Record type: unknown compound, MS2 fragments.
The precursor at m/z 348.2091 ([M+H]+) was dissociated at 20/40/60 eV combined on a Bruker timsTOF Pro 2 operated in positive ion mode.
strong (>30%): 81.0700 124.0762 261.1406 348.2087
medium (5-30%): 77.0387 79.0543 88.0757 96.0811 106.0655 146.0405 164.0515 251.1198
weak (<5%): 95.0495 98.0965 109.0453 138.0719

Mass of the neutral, [M+H]+ basis: 348.2091 - 1.0073 = 347.2018 Da
Formula: C19H26FN3O2, +2.6 ppm, RDBE 8 (one of 28 candidates at 10 ppm).
Taking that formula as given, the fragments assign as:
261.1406 C15H18FN2O+, loss of morpholine (C4H9NO)
251.1198 C13H16FN2O2+, loss of C6H11N
164.0515 C9H7FNO+, loss of C10H20N2O
146.0405 C9H5FN+, loss of C10H22N2O2
124.0762 C7H10NO+, loss of C12H17FN2O
106.0655 C7H8N+, loss of C12H19FN2O2
96.0811 C6H10N+, loss of C13H17FN2O2
81.0700 C6H9+, loss of C13H18FN3O2
79.0543 C6H7+, loss of C13H20FN3O2
Compound: O=C(NCC(c1ccccc1F)N1CCOCC1)N1CCC2CC2C1; Formula: C19H26FN3O2
